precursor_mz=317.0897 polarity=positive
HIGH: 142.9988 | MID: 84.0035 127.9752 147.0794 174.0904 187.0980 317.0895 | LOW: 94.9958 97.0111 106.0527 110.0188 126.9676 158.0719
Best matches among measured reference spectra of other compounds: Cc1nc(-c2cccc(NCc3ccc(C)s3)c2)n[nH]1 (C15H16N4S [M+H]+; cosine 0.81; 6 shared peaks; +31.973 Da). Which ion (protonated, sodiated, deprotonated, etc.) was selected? [M+H]+. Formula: C15H16N4S2. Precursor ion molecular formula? C15H17N4S2+. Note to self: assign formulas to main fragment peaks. 187.0980 C10H11N4+; 142.9988 C6H7S2+; 127.9752 C5H4S2+. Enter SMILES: c1ccc(NCc2ccc(SC)s2)cc1-c1n[nH]c(C)n1. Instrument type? Bruker timsTOF Pro 2. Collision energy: stepped 20/40/60 eV. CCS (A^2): 171.0.
